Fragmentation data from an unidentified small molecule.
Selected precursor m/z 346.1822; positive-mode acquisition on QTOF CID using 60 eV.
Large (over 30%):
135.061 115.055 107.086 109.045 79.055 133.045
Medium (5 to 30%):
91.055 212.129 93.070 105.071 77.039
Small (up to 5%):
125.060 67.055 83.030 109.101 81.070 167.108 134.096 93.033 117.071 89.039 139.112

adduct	[M+H]+
formula	C20H24FNO3
smiles	COC(=O)C12CCC(C(=O)NC3CCc4ccc(F)cc43)(CC1)CC2
